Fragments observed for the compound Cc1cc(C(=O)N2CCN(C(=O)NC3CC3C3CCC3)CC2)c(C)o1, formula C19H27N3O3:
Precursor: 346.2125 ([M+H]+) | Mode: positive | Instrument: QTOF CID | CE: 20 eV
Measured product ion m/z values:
#1 113.071,4
#2 123.045,100
#3 209.129,22
#4 235.108,11
#5 252.135,2
#6 346.214,6
